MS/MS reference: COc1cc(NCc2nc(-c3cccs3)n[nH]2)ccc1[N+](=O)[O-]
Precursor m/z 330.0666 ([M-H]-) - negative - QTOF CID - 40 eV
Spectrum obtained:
>30%:
152.0227, 167.0464 [C7H7N2O3-]
5-30%:
122.0250 [C6H4NO2-]
<5%:
94.0303 [C5H4NO-]
CCS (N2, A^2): 181.9
